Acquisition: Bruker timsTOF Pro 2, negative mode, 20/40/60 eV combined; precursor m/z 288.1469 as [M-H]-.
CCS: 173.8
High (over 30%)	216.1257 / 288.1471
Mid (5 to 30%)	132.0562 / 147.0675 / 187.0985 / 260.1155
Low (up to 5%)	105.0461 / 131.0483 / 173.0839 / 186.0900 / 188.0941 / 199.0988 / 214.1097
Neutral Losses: C2H4 (ethylene) to 260.1155
Formula: C14H19N5O2
Rdbe: 8
Smiles: COCC(=O)N1CCC(Nc2ccc3nc(C)cn3n2)C1
Name: 2-methoxy-1-[3-({2-methylimidazo[1,2-b]pyridazin-6-yl}amino)pyrrolidin-1-yl]ethan-1-one
